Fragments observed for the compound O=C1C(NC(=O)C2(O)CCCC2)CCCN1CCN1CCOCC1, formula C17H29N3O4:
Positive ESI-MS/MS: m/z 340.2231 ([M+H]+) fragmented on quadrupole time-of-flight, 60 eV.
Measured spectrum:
253.1553/7 [C13H21N2O3+]
235.1453/19 [C13H19N2O2+]
207.1494/22 [C12H19N2O+]
167.0823/100 [C8H11N2O2+]
142.0862/4 [C7H12NO2+]
141.1028/24 [C7H13N2O+]
139.0870/40 [C7H11N2O+]
137.0717/3 [C7H9N2O+]
136.1122/5 [C9H14N+]
124.0761/58 [C7H10NO+]
123.0921/7 [C7H11N2+]
114.0919/11 [C6H12NO+]
112.0758/9 [C6H10NO+]
111.0921/14 [C6H11N2+]
106.0657/17 [C7H8N+]
96.0810/20 [C6H10N+]
95.0493/59 [C6H7O+]
85.0647/5 [C5H9O+]
70.0652/24 [C4H8N+]
67.0543/8 [C5H7+]
CCS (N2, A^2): 175.1
